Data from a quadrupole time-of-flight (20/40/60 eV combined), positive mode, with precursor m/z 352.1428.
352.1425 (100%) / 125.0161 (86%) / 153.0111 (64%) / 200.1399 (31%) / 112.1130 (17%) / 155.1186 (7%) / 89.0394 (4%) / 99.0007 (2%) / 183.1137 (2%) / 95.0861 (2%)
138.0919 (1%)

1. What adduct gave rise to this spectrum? [M+H]+
2. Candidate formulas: C12H19F2N5O5 (+0.3 ppm), C17H22ClN3O3 (+1.6 ppm), C15H24ClF2N3S (+2.2 ppm); 68 CHNOPSFCl formulas within 10 ppm
3. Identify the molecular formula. C17H22ClN3O3
4. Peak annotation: 200.1399 C9H18N3O2+, 153.0111 C8H6ClO+, 125.0161 C7H6Cl+
5. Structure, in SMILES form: O=C(NCC1CCCNCC1)C(=O)NC1COc2ccc(Cl)cc21
